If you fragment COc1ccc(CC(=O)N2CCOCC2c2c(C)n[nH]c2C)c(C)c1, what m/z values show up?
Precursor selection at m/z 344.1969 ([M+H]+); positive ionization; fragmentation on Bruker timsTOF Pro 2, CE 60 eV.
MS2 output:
  77.039 = 5
  79.054 = 8
  86.060 = 10
  91.055 = 10
  97.077 = 3
  103.055 = 6
  105.071 = 10
  109.077 = 2
  110.085 = 3
  120.058 = 3
  121.066 = 2
  123.093 = 2
  135.081 = 100
  139.087 = 7
CCS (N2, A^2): 183.0
